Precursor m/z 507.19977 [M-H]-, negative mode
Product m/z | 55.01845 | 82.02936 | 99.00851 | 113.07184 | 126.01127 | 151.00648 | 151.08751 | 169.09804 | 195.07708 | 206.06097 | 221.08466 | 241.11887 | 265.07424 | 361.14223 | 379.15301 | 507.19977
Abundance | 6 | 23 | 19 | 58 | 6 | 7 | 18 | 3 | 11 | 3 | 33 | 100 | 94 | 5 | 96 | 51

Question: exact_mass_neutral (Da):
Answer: 508.2089
Question: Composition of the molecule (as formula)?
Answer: C24H33ClN4O6
Question: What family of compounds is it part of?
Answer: Organic acids and derivatives > Carboxylic acids and derivatives > Amino acids, peptides, and analogues
Question: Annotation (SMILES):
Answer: N(C(=O)c1ccc(N)c(Cl)c1)C(C(=O)N1CCCC1C(=O)NC1CC(=O)OC1OCC)C(C)(C)C
Question: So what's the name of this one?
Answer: Belnacasan
Question: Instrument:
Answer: Orbitrap ID-X
Question: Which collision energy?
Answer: NCE 20/30/60 merged
